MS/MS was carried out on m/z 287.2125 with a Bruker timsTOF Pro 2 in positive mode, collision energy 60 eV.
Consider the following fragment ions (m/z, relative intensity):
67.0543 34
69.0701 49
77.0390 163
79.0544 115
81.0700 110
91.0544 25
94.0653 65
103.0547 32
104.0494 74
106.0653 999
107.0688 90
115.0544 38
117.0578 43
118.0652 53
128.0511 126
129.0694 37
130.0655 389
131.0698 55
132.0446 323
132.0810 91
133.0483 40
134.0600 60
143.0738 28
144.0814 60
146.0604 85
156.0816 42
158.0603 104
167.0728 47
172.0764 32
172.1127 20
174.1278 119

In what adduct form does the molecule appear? [M+H]+. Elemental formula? C18H26N2O. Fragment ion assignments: 132.0446 C8H6NO+; 130.0655 C9H8N+; 106.0653 C7H8N+. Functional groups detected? amide, primary amine, benzene ring. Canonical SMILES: CC(C)(N)CCC(=O)N1CC2(CCCC2)c2ccccc21.
